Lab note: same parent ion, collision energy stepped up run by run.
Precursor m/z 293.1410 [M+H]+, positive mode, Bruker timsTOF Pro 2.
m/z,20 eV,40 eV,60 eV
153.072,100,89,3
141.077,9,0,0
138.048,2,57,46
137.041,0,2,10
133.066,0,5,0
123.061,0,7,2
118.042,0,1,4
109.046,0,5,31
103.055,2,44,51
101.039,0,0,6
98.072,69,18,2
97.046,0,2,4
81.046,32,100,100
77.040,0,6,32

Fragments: 153.072 C9H10FO+; 109.046 C7H6F+; 98.072 C4H8N3+
Formula: C14H17FN4O2
Smiles: COc1ccc(F)cc1C(C)NC(=O)NCc1cc[nH]n1
